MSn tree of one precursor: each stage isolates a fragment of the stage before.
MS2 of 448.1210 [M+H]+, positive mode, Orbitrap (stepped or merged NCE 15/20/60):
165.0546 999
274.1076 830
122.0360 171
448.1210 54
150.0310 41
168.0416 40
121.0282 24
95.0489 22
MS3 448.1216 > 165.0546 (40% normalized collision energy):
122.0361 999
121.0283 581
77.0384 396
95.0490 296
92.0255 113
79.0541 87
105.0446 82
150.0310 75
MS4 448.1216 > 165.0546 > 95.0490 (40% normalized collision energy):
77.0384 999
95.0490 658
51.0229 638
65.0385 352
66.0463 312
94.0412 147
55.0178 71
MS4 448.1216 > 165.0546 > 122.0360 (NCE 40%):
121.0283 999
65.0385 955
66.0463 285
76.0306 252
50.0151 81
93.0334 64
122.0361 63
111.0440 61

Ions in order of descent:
C22H23FNO6S+ -(C13H14FNO3S)-> C9H9O3+ -(C3H2O2)-> C6H7O+
C22H23FNO6S+ -(C13H14FNO3S)-> C9H9O3+ -(C2H3O)-> C7H6O2+
What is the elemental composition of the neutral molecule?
C22H22FNO6S
Identify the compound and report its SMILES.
COc1cccc(C(=O)NCC(c2ccco2)S(=O)(=O)c2ccc(F)c(C)c2)c1OC
